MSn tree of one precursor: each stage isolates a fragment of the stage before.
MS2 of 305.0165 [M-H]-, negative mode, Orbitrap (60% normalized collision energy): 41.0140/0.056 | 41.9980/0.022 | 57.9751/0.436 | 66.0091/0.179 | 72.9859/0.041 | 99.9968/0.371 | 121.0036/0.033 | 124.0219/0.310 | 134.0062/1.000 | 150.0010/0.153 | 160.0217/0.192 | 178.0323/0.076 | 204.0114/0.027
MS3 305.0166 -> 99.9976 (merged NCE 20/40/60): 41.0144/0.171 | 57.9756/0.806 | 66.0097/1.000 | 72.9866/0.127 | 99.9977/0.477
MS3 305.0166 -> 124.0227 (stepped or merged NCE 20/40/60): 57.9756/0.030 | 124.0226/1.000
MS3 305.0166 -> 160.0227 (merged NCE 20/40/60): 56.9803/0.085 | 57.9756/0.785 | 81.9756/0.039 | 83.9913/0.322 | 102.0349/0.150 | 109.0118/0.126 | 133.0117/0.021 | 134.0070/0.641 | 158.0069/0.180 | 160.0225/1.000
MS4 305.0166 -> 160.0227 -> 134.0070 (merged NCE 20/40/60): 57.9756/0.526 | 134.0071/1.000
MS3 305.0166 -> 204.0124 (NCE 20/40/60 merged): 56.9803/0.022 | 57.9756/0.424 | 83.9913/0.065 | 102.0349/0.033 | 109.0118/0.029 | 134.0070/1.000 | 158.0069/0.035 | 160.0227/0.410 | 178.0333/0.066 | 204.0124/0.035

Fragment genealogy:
C12H9N4O2S2- -(C10H7NO2S)-> C2H2N3S-
C12H9N4O2S2- -(C6H3N3O2S)-> C6H6NS-
C12H9N4O2S2- -(C3H3N3O2S)-> C9H6NS- -(C2H2)-> C7H4NS-
C12H9N4O2S2- -(C2H3N3S)-> C10H6NO2S-
{"formula": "C12H10N4O2S2", "smiles": "c1ccc2c(c1)NC(=O)C(CC(=O)Nc1nncs1)S2"}
